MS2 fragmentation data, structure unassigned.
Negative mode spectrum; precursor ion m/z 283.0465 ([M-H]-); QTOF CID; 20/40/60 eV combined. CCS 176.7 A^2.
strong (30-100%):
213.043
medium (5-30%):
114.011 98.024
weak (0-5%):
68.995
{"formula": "C10H12ClF3N2O2", "smiles": "Cn1cc(Cl)cc1C(=O)NCC(C)(O)C(F)(F)F"}
